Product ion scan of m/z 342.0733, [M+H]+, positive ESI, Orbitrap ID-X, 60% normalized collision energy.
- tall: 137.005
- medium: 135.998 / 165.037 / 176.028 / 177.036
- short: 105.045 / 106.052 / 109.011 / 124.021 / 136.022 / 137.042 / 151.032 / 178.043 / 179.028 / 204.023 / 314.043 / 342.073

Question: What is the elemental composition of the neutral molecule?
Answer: C17H15N3OS2
Question: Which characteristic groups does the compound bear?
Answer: amide, thioether, benzene ring, pyridine, thiazole
Question: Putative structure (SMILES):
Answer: CCSc1ccc(C(=O)Nc2nc(-c3cccnc3)cs2)cc1
